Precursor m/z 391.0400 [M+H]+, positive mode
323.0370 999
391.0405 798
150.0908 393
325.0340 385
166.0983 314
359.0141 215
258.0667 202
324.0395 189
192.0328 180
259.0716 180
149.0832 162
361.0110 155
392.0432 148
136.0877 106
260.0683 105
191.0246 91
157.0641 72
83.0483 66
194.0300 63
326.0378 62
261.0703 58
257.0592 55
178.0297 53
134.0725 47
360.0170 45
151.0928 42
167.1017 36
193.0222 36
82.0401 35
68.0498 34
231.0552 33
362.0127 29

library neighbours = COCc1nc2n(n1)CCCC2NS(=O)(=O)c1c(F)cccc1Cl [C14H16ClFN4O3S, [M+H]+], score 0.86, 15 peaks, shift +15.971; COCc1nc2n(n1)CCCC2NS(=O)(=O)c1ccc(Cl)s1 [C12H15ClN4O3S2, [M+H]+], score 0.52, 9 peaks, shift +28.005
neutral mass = 390.0320
candidate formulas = C14H16Cl2N4O3S (+1.8 ppm), C15H13F3N2O3S2 (+1.9 ppm), C14H8F5N4O2P (+5.7 ppm), C16H14Cl2F2N2O3 (-5.7 ppm); 242 CHNOPSFCl formulas within 10 ppm
formula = C14H16Cl2N4O3S
fragments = 359.0141 C13H13Cl2N4O2S+; 323.0370 C13H12ClN4O2S+; 166.0983 C8H12N3O+; 136.0877 C7H10N3+; 82.0401 C3H4N3+
neutral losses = CH4O (methanol) to 359.0141
smiles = COCc1nc2n(n1)CCCC2NS(=O)(=O)c1cc(Cl)ccc1Cl
instrument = Bruker timsTOF Pro 2
collision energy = stepped 20/40/60 eV
ccs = 184.1
